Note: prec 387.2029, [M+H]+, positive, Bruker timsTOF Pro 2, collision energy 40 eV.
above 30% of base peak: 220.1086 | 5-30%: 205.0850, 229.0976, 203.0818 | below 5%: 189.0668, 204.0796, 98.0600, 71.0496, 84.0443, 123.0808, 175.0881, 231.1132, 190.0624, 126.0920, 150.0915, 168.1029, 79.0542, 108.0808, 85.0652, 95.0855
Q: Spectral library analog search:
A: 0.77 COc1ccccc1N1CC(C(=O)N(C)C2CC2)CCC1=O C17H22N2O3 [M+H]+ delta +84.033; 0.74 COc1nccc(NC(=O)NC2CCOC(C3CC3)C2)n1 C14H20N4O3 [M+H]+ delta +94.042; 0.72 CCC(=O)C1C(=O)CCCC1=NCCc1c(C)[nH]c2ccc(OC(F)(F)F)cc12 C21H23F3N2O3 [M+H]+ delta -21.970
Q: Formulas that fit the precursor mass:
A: C12H28ClFN8O3 (-0.2 ppm), C20H26N4O4 (+0.6 ppm), C20H32ClFN2S (-0.7 ppm), C21H22N8 (-2.9 ppm); 77 CHNOPSFCl formulas within 10 ppm
Q: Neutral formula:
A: C20H26N4O4
Q: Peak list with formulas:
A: 229.0976 C13H13N2O2+, 220.1086 C11H14N3O2+, 203.0818 C11H11N2O2+
Q: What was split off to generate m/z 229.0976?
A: C7H14N2O2
Q: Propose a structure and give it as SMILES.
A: Cc1noc2nc(C(C)C)cc(C(=O)NC3CCC(=O)NC3C3CCCO3)c12
